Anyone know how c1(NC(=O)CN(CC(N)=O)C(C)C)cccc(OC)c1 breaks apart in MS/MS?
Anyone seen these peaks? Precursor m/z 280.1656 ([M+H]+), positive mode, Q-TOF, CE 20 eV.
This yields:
87.0565:17 124.0764:3 129.1029:100 136.0766:24 193.0978:35 235.1449:100 238.1192:3 280.1666:11
Collision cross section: 168.7
